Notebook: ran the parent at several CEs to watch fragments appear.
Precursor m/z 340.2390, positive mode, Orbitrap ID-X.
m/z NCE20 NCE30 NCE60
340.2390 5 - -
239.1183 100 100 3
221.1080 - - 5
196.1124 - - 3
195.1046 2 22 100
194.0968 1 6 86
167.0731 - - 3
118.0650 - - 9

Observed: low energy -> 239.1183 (C15H15N2O+) base peak; high energy -> 195.1046 (C14H13N+) base peak.
Adduct: [M+H]+
Fragments: 239.1183 C15H15N2O+, 195.1046 C14H13N+, 194.0968 C14H12N+
Formula: C21H29N3O
Class: Organoheterocyclic compounds > Pyridines and derivatives > Pheniramines
Smiles: CC(C)N(CCC(C(N)=O)(c1ccccc1)c1ccccn1)C(C)C
Name: disopyramide
